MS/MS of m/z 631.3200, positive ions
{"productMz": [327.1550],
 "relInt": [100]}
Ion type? [2M+Na]+. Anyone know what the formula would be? C14H20N6O2. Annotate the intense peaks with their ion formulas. 327.1550 C14H20N6NaO2+. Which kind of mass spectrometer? Bruker timsTOF Pro 2. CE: stepped 20/40/60 eV. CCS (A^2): 238.4.
